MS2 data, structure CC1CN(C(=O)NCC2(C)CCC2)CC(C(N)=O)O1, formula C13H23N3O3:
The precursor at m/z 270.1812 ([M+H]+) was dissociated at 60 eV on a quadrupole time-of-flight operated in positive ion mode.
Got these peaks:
105.070 (3), 100.076 (100, C5H10NO+), 95.031 (2), 82.065 (21, C5H8N+), 72.081 (99, C4H10N+), 70.065 (21, C4H8N+)
